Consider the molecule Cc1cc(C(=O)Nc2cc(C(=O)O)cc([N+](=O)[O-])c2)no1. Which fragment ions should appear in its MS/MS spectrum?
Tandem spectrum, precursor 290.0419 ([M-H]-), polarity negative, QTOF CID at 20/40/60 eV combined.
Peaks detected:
# peak_mz RelativeIntensity label
82.030 865 C4H4NO-
105.023 93 C6H3NO-
108.011 36 C5H2NO2-
133.017 999 C7H3NO2-
137.036 393 C6H5N2O2-
163.015 423 C7H3N2O3-
175.051 46
191.046 150
199.052 230 C11H7N2O2-
204.041 112 C9H6N3O3-
218.058 216 C10H8N3O3-
219.040 62
246.052 273 C11H8N3O4-
290.043 67 C12H8N3O6-
